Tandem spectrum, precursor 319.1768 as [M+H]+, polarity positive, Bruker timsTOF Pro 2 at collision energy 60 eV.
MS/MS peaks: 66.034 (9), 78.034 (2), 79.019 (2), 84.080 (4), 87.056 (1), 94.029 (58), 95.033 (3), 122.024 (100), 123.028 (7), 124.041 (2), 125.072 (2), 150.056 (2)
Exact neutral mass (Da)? 318.1692. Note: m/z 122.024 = C6H4NO2+. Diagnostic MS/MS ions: 84.080 = tetrahydropyridinium (piperidine type). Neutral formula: C16H22N4O3. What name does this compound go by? 1-[1-(6-ethoxypyridine-3-carbonyl)piperidin-4-yl]imidazolidin-2-one. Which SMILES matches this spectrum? CCOc1ccc(C(=O)N2CCC(N3CCNC3=O)CC2)cn1.
